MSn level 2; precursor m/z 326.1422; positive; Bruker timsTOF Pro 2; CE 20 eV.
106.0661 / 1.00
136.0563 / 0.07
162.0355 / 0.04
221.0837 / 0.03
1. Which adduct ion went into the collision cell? [M+H]+
2. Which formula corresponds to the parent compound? C17H16FN5O
3. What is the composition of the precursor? C17H17FN5O+
4. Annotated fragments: 221.0837 C10H10FN4O+
5. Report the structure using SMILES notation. CN(CCc1ccncc1)C(=O)c1cn(-c2ccc(F)cc2)nn1
6. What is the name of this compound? 1-(4-fluorophenyl)-N-methyl-N-[2-(pyridin-4-yl)ethyl]-1H-1,2,3-triazole-4-carboxamide
